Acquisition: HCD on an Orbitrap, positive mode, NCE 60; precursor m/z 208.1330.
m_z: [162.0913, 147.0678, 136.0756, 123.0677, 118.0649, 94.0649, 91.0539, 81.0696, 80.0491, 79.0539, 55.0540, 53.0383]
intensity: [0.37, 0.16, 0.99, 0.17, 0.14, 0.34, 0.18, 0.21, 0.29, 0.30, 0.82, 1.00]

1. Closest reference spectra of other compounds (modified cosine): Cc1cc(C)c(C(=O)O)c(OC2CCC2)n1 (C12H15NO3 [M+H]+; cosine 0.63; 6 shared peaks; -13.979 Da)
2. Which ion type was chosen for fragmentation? [M+H]+
3. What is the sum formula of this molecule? C12H17NO2
4. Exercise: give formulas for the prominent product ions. 162.0913 C10H12NO+; 136.0756 C8H10NO+; 94.0649 C6H8N+; 55.0540 C4H7+; 53.0383 C4H5+
5. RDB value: 5
6. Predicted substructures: pyridine
7. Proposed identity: Ciclopirox
8. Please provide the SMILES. Cc1cc(C2CCCCC2)n(O)c(=O)c1
